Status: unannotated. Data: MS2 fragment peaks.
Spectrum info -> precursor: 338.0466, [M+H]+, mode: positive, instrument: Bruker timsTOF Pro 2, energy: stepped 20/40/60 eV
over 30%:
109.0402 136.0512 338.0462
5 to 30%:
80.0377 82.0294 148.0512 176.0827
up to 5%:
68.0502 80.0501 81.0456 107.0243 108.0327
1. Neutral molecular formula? C15H13Cl2N3O2
2. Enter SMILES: O=C(c1ccnnc1)N1CCC(Oc2ccc(Cl)c(Cl)c2)C1
3. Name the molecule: 4-[3-(3,4-dichlorophenoxy)pyrrolidine-1-carbonyl]pyridazine
